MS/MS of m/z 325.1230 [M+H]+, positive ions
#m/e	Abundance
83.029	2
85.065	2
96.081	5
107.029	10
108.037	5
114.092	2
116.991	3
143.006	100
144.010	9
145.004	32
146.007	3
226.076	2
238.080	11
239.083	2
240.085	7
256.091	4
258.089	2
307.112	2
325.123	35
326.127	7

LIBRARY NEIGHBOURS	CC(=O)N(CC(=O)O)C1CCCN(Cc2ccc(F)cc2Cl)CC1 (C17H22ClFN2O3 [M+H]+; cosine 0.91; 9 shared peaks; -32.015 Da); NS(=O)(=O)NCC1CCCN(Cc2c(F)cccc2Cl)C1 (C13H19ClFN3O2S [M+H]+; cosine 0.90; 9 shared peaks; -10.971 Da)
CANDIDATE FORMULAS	C15H18ClFN4O (+1.3 ppm), C14H23Cl2FN2O (-4.4 ppm), C8H20F3N4O4P (-5.3 ppm), C10H18F2N6O2S (-7.0 ppm), C18H14F2N4 (-9.0 ppm); 58 CHNOPSFCl formulas within 10 ppm
FORMULA	C15H18ClFN4O
SMILES	Clc1ccc(CN2CCCC(O)(Cn3ccnn3)C2)cc1F
INSTRUMENT	Bruker timsTOF Pro 2
COLLISION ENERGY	20/40/60 eV combined
CCS	170.7
